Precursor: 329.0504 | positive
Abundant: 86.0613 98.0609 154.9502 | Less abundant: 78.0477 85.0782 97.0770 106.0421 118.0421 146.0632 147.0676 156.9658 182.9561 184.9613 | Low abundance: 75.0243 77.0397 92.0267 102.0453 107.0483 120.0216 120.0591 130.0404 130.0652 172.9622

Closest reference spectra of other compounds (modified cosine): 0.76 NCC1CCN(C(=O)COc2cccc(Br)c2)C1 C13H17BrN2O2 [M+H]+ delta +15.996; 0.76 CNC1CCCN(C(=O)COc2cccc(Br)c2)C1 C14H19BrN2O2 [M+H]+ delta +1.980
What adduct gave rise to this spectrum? [M+H]+
Which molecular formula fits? C13H17BrN2O3
Give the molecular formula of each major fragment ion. 184.9613 C7H6BrO+; 154.9502 C6H4Br+; 98.0609 C5H8NO+; 86.0613 C4H8NO+; 78.0477 C6H6+
What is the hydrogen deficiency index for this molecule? 6
What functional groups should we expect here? amide; benzene ring; aryl bromide
Report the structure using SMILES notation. c1cc(Br)cc(OCCC(=O)NCCNC(C)=O)c1
Instrument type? Bruker timsTOF Pro 2
Which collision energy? 60 eV
Collision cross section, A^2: 237.9
